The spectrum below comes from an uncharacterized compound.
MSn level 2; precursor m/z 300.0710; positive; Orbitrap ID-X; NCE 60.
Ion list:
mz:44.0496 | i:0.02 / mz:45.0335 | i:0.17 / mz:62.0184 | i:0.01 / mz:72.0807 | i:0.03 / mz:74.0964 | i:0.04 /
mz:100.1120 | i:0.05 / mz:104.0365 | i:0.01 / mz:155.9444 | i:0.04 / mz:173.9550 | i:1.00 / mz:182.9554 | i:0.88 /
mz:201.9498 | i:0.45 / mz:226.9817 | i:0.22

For [M+H]+ the neutral molecule weighs 300.0710 - 1.0073 = 299.0637.
Allowing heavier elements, C12H18BrN3O fits at +1.3 ppm (RDBE 5).
Interpretation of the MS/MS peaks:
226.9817 C8H8BrN2O+, loss of diethylamine (C4H11N)
182.9554 C6H4BrN2+, loss of C6H15NO
155.9444 C5H3BrN+, loss of C7H16N2O
100.1120 C6H14N+, loss of C6H5BrN2O
74.0964 C4H12N+, loss of C8H7BrN2O
The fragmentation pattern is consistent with CCN(CC)CCNC(=O)c1ccc(Br)cn1, formula C12H18BrN3O.
